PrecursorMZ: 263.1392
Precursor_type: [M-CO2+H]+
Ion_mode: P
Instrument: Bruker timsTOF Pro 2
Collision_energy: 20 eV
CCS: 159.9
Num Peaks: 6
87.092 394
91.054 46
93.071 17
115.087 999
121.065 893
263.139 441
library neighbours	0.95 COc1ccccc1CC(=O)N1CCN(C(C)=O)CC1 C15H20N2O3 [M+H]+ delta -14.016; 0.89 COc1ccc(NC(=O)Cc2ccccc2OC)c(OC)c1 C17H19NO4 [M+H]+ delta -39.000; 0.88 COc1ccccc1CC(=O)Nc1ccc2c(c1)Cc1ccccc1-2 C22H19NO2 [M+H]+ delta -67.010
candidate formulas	C11H14F4N6 (+0.5 ppm), C15H18N2O5 (+0.6 ppm), C10H21F3N2O3S (-2.4 ppm), C18H23ClS (+2.8 ppm), C8H16ClFN10 (-4.7 ppm); 39 CHNOPSFCl formulas within 10 ppm
formula	C15H18N2O5
fragments	121.065 C8H9O+, 115.087 C5H11N2O+, 91.054 C7H7+, 87.092 C4H11N2+
groups	carboxylic acid; amide; methoxy; benzene ring; piperazine
smiles	O(C)c1ccccc1CC(=O)N1CCN(C(=O)C(=O)O)CC1
